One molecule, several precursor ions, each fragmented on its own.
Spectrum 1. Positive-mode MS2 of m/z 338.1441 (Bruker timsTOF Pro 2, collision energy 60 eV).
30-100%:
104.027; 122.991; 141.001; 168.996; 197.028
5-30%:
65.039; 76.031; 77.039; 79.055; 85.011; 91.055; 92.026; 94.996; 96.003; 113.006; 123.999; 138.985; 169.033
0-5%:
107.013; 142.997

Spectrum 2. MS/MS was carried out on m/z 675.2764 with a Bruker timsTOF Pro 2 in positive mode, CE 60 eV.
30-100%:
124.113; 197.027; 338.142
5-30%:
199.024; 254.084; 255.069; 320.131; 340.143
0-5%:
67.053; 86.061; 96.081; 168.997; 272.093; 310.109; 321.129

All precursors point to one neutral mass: 337.1368 from 338.1441 as [M+H]+; 337.1346 from 675.2764 as [2M+H]+.
Formula: C17H23NO4S
Fragments: from the [M+H]+ precursor, 197.028 C9H9O3S+, 168.996 C7H5O3S+, 141.001 C6H5O2S+, 122.991 C6H3OS+, 104.027 C7H4O+
Smiles: CCS(=O)(=O)c1cccc(C(=O)N2CC(C)OC3(CCC3)C2)c1
